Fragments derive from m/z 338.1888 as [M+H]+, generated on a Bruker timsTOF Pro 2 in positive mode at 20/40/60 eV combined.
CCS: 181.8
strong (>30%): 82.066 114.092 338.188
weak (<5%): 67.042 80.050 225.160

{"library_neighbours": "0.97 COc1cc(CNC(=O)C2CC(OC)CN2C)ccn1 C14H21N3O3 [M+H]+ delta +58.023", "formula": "C17H24FN3O3", "smiles": "COC1CC(C(=O)N2CCC(Oc3ncccc3F)CC2)N(C)C1"}
